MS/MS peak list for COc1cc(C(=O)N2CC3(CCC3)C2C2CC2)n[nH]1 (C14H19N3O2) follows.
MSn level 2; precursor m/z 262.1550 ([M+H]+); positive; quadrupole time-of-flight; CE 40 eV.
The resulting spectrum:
mz_array <- c(77.0398, 79.0552, 91.0548, 93.0707, 110.0118, 121.1022, 125.0352)
intensity_array <- c(6, 8, 3, 9, 4, 3, 100)
assignment <- c("C6H5+", "C6H7+", "C7H7+", "C7H9+", "C4H2N2O2+", "C9H13+", "C5H5N2O2+")
Ion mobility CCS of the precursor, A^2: 160.2
